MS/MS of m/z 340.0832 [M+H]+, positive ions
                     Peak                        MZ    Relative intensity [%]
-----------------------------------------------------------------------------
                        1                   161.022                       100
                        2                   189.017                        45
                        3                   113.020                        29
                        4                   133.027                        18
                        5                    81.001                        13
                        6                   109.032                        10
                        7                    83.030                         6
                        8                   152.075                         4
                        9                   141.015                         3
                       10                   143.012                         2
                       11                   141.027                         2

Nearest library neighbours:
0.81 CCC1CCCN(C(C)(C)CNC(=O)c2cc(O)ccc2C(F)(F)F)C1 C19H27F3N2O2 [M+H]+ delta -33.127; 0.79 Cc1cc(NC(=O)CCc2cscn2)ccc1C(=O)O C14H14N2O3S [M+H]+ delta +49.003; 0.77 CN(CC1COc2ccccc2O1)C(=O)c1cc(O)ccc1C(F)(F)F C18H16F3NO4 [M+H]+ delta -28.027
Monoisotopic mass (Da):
339.0752
MolecularFormula:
C13H16F3NO4S
SMILES:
FC(F)(F)c1ccc(C(=O)N(C)CCS(=O)(=O)CC)c(O)c1
Which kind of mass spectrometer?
Bruker timsTOF Pro 2
Which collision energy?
60 eV
Collision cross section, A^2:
169.9
